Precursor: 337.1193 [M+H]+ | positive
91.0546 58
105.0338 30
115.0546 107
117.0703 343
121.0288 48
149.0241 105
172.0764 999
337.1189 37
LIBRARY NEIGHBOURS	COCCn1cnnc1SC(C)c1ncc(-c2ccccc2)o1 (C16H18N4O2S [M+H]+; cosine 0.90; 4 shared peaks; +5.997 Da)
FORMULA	C19H16N2O4
RDBE	13
SMILES	CC(NC(=O)c1cccc(C(=O)O)c1)c1ncc(-c2ccccc2)o1
INSTRUMENT	Bruker timsTOF Pro 2
COLLISION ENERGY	stepped 20/40/60 eV
CCS	186.7
